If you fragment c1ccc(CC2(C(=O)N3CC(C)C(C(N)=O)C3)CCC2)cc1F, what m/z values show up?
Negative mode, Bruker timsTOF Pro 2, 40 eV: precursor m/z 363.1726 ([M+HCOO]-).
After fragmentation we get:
84.0451;12 (C4H6NO-)
127.0882;100 (C6H11N2O-)
161.0417;19 (C10H6FO-)
189.0642;8
206.0994;10 (C12H13FNO-)
245.1037;10
289.1326;8
CCS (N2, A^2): 195.1
